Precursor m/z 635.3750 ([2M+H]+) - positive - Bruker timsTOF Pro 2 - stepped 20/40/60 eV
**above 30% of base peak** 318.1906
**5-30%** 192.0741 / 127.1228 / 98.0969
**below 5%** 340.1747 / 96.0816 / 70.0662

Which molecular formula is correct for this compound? C14H22F3N5
What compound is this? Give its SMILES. CN1CCC(NCc2nnc3n2CCCC3C(F)(F)F)CC1
